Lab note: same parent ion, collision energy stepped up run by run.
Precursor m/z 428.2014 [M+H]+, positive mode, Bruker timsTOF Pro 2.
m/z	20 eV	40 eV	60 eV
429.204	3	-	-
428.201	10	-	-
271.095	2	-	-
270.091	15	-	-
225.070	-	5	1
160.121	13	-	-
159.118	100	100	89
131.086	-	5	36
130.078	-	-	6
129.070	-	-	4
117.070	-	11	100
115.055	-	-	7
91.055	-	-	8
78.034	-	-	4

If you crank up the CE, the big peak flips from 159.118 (C12H15+) to 117.070 (C9H9+).
Write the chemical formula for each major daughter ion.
159.118 C12H15+, 131.086 C10H11+, 117.070 C9H9+
Based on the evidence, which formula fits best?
C23H29N3O3S
Inferred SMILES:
CC(NC(=O)C1CCN(S(=O)(=O)c2cccnc2)CC1)c1ccc2c(c1)CCCC2
Identity:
1-(pyridine-3-sulfonyl)-N-[1-(5,6,7,8-tetrahydronaphthalen-2-yl)ethyl]piperidine-4-carboxamide
